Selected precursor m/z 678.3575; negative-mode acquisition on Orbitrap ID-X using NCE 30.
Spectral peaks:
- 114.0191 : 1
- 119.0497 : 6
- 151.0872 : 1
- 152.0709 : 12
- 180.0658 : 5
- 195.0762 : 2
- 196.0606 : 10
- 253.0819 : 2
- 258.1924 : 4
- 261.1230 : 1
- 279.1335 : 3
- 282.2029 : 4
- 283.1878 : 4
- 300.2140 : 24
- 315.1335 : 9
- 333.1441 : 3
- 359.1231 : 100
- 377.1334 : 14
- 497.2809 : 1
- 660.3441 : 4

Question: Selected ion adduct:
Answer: [M-H]-
Question: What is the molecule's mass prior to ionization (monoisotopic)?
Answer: 679.3653
Question: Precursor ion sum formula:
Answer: C30H48N9O9-
Question: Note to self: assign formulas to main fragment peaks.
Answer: 300.2140 C12H26N7O2-, 258.1924 C11H24N5O2-, 196.0606 C9H10NO4-, 180.0658 C9H10NO3-, 119.0497 C8H7O-
Question: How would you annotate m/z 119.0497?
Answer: C8H7O-
Question: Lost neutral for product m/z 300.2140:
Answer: C18H22N2O7
Question: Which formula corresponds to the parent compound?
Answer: C30H49N9O9
Question: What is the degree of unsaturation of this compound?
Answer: 11
Question: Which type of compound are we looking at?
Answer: Carboxylic acids and derivatives / Amino acids, peptides, and analogues
Question: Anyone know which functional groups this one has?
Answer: carboxylic acid; amide; phenol; primary amine; guanidine; benzene ring
Question: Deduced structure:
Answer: CC(C)C(NC(=O)C(CC(=O)O)NC(=O)C(CCCCN)NC(=O)C(N)CCCN=C(N)N)C(=O)NC(Cc1ccc(O)cc1)C(=O)O
Question: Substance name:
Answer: Thymopentin
